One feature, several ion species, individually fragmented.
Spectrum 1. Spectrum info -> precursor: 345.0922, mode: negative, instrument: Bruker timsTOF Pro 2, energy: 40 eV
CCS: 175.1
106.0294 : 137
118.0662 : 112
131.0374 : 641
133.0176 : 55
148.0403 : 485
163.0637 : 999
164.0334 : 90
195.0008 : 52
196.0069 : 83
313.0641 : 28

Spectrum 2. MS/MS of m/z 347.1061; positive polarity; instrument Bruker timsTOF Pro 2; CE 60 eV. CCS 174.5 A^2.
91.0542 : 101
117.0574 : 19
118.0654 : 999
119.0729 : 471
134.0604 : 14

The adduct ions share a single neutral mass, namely 346.0995 from 345.0922 as [M-H]-, 346.0988 from 347.1061 as [M+H]+.
{"formula": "C17H18N2O4S", "fragments": "from the [M+H]+ precursor, 119.0729 C8H9N+; 118.0654 C8H8N+; 91.0542 C7H7+", "smiles": "COc1cc(S(=O)(=O)N2CCc3ccccc32)ccc1NC(C)=O", "name": "N-[4-(2,3-dihydro-1H-indole-1-sulfonyl)-2-methoxyphenyl]acetamide"}
